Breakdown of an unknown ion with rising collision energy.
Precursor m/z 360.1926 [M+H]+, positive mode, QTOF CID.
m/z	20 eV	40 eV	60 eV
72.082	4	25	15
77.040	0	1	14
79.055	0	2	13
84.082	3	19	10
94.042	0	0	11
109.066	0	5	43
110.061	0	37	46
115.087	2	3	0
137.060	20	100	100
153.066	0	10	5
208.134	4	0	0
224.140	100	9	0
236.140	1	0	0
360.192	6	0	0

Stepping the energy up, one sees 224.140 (C11H18N3O2+) lose its lead to 137.060 (C8H9O2+).
Fragments: 224.140 C11H18N3O2+, 153.066 C7H9N2O2+, 137.060 C8H9O2+, 110.061 C6H8NO+, 109.066 C7H9O+, 84.082 C5H10N+, 79.055 C6H7+, 77.040 C6H5+
Formula: C19H25N3O4
Smiles: o1nc(C)cc1CCNC(=O)N1Cc2ccc(OC)cc2OC(C)(C)C1
